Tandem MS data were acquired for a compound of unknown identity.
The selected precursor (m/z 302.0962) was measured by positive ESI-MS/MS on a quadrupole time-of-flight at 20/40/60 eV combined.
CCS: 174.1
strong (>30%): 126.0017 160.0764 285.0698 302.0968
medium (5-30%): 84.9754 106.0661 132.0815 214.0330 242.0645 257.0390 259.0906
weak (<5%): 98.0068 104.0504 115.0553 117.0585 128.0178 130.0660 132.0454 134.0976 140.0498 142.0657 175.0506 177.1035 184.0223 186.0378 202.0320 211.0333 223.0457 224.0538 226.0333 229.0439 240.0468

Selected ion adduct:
[M+H]+
Identify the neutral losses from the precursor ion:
H3N (ammonia) to 285.0698; CHNO (isocyanic acid) to 259.0906
Give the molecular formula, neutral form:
C15H15N3O2S
Proposed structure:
Cc1nscc1C(=O)N1CCCc2cc(C(N)=O)ccc21
Which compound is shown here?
1-(3-methyl-1,2-thiazole-4-carbonyl)-1,2,3,4-tetrahydroquinoline-6-carboxamide
